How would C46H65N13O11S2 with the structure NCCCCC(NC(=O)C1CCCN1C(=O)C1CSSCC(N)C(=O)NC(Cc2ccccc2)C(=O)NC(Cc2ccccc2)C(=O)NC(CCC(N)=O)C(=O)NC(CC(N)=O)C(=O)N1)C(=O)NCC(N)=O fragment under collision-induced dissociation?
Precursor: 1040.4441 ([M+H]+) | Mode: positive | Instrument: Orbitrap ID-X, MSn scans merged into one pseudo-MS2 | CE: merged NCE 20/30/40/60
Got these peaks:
120.081 = 100 "C8H10N+"
70.065 = 76 "C4H8N+"
226.156 = 60
129.102 = 46
84.081 = 42
300.205 = 33
84.044 = 21
103.054 = 21
307.059 = 21
276.136 = 20
56.049 = 20 "C3H6N+"
279.064 = 14
131.994 = 13
95.049 = 12
243.110 = 12
279.060 = 11
